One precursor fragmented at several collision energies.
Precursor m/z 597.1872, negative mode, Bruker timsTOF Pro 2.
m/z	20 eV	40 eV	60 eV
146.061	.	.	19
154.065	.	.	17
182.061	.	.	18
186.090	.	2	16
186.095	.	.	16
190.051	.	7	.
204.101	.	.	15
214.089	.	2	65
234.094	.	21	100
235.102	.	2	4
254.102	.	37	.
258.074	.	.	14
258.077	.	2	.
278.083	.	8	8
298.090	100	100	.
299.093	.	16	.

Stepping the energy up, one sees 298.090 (C14H14F2NO4-) lose its lead to 234.094 (C13H13FNO2-).
Question: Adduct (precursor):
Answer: [2M-H]-
Question: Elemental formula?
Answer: C14H15F2NO4
Question: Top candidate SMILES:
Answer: COCc1cc(NC(=O)C2(C)CC2(F)F)cc(C(=O)O)c1
